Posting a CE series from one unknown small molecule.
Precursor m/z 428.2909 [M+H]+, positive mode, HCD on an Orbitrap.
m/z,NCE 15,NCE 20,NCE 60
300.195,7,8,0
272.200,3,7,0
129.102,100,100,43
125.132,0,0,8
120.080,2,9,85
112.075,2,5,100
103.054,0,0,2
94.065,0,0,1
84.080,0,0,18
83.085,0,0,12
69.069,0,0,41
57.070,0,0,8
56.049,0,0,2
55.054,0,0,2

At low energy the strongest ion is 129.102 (C6H13N2O+), but at high energy 112.075 (C6H10NO+) outgrows it.
- Dominant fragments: 129.102 C6H13N2O+; 120.080 C8H10N+; 112.075 C6H10NO+; 84.080 C5H10N+; 83.085 C6H11+; 69.069 C5H9+
- Formula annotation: C25H37N3O3
- Assign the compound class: Organic acids and derivatives > Carboxylic acids and derivatives
- Structural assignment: CC(C)C1CCC(C(=O)NC(Cc2ccccc2)C(=O)N2CCC(C(N)=O)CC2)CC1
